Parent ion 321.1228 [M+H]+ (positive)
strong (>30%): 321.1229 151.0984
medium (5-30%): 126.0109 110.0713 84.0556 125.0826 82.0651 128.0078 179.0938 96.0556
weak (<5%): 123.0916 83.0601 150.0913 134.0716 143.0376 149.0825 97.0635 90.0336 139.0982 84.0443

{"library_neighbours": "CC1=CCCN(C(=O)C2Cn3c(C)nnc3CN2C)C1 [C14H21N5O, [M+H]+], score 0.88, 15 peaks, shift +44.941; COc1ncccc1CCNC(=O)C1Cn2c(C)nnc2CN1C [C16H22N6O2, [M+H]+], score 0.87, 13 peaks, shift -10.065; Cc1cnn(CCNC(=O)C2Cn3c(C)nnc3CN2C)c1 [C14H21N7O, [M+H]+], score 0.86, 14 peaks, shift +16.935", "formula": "C14H17ClN6O", "precursor_ion": "C14H18ClN6O+", "rdbe": "9", "smiles": "Cc1nnc2n1CC(C(=O)NCc1ccc(Cl)cn1)N(C)C2", "instrument": "Bruker timsTOF Pro 2", "collision_energy": "stepped 20/40/60 eV", "ccs": "174.7"}
